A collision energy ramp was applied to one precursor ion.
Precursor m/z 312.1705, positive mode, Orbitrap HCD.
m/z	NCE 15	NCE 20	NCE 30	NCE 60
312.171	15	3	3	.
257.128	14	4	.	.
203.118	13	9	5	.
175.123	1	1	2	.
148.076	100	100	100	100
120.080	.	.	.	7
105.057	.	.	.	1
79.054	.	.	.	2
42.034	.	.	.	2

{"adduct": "[M+H]+", "formula": "C18H21N3O2", "name": "N,N-dimethyl-3-{3-[(2-methylpyridin-4-yl)oxy]azetidine-1-carbonyl}aniline", "smiles": "n1ccc(OC2CN(C(=O)c3cccc(N(C)C)c3)C2)cc1C"}
